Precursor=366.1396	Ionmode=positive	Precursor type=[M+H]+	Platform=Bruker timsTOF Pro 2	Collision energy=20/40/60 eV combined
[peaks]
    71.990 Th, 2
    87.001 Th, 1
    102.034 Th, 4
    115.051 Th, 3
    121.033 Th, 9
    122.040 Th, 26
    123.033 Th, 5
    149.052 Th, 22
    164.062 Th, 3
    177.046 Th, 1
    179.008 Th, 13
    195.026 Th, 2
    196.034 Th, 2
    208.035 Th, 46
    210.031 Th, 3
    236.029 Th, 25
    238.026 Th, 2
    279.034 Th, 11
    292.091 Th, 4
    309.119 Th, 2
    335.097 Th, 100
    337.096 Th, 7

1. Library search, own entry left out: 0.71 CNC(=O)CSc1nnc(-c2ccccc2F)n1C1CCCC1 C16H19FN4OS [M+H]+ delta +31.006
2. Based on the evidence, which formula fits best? C16H20FN5O2S
3. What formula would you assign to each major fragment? 335.097 C15H16FN4O2S+; 279.034 C11H8FN4O2S+; 236.029 C10H7FN3OS+; 208.035 C9H7FN3S+; 179.008 C8H4FN2S+
4. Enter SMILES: CNC(=O)NC(=O)CSc1nnc(-c2ccccc2F)n1CC(C)C
